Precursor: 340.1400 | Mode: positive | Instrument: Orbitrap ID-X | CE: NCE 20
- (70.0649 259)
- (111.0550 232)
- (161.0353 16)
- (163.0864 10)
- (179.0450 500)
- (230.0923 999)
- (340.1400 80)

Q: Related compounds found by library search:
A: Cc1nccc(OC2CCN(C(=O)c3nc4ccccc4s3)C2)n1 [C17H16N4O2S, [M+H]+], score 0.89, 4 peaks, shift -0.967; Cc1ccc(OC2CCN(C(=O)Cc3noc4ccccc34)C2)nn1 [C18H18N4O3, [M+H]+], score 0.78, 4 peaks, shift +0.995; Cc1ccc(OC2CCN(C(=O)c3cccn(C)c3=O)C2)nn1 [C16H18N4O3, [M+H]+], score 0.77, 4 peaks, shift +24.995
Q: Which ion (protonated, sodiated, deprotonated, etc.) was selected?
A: [M+H]+
Q: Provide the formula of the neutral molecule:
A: C17H17N5O3
Q: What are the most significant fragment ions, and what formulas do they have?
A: 230.0923 C12H12N3O2+; 111.0550 C5H7N2O+; 70.0649 C4H8N+
Q: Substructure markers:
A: 70.0649 = pyrrolinium (proline/pyrrolidine immonium)
Q: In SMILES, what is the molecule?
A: Cc1nccc(OC2CCN(C(=O)c3cc(-c4ccco4)[nH]n3)C2)n1
